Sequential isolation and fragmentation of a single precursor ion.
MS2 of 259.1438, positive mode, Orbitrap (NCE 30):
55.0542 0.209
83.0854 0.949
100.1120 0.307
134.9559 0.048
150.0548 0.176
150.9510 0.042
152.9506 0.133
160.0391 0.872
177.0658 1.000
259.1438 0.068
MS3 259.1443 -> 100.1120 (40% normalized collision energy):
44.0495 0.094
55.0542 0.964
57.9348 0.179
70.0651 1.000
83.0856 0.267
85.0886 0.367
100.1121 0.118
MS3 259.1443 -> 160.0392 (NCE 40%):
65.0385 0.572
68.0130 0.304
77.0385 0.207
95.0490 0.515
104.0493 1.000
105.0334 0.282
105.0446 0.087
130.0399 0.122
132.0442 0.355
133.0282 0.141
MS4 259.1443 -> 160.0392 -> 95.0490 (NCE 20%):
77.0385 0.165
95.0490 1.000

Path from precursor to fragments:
C15H19N2O2+ -(C9H5NO2)-> C6H14N+
C15H19N2O2+ -(C6H13N)-> C9H6NO2+
Identify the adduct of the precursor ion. [M+H-H2O]+. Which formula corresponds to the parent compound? C15H20N2O3. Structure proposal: CC(C)(O)C(C)(C)NC(=O)Cc1noc2ccccc12.
